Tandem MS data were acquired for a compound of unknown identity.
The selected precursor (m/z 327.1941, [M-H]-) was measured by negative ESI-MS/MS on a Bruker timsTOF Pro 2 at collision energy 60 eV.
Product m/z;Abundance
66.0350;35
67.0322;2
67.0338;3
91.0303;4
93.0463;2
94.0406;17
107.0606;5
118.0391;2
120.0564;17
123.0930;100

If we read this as [M-H]-, the neutral should be 327.1941 + 1.0073 = 328.2014 Da.
25 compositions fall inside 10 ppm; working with C17H24N6O (+0.7 ppm; RDBE 9).
The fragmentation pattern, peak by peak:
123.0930 C7H11N2-, loss of C10H12N4O
120.0564 C6H6N3-, loss of C11H17N3O
107.0606 C6H7N2-, loss of C11H16N4O
94.0406 C4H4N3-, loss of C13H19N3O
66.0350 C4H4N-, loss of C13H19N5O
Bond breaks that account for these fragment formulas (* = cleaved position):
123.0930 *c1cc(CC(C)C)n[nH]1
94.0406 *N(*)c1cccnn1
ID: CC(C)Cc1cc(C(=O)N2CCCN(c3cccnn3)CC2)[nH]n1  FORMULA: C17H24N6O
